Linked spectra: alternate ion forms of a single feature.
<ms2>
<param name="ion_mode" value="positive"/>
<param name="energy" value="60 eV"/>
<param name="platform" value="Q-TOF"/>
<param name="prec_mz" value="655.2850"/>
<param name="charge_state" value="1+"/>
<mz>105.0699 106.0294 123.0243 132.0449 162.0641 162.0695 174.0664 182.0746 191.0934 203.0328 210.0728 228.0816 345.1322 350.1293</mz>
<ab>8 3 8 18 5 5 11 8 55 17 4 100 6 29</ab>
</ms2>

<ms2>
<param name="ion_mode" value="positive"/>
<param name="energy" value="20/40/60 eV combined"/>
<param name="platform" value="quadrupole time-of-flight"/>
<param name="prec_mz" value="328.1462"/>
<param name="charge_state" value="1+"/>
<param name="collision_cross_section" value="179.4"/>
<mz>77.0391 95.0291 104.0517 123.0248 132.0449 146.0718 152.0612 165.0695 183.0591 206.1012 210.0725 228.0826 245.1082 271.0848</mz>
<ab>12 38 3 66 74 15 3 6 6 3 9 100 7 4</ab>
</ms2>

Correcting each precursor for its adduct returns 327.1389 from 655.2850 as [2M+H]+, 327.1389 from 328.1462 as [M+H]+.
What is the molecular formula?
C18H18FN3O2
Key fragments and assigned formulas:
from the [2M+H]+ precursor, 228.0816 C14H11FNO+, 174.0664 C9H8N3O+, 132.0449 C8H6NO+, 123.0243 C7H4FO+
Structure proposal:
O=C(NCc1cccc(NC(=O)c2cccc(F)c2)c1)NC1CC1
